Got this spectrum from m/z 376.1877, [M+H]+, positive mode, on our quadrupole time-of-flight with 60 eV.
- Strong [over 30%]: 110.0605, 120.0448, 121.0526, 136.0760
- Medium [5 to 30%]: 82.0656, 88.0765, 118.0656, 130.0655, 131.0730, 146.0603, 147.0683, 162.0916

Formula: C19H25N3O5
Groups: amide, lactam, methoxy, benzene ring
Smiles: COCCN1CC(C(=O)NC2CCN(c3ccccc3OC)C2=O)CC1=O
Name: 1-(2-methoxyethyl)-N-[1-(2-methoxyphenyl)-2-oxopyrrolidin-3-yl]-5-oxopyrrolidine-3-carboxamide
